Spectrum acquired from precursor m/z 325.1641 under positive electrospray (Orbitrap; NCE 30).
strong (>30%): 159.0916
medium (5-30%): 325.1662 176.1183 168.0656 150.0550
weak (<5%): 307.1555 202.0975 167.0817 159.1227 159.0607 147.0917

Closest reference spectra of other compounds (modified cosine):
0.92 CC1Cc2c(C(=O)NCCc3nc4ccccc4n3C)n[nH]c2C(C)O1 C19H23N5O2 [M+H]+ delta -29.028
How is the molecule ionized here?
[M+Na]+
Formula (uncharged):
C16H22N4O2
Formula, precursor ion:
C16H22N4NaO2+
Determine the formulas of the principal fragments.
176.1183 C10H14N3+, 159.0916 C10H11N2+
